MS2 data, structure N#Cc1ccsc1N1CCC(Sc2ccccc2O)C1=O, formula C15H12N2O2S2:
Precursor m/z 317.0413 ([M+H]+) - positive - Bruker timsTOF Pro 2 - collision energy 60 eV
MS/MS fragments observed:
strong (>30%): 110.006 135.002 137.018 163.033
medium (5-30%): 94.983 108.999 121.993 123.001 129.045 130.053 136.022 149.989 191.028
weak (<5%): 119.061 122.007 150.996
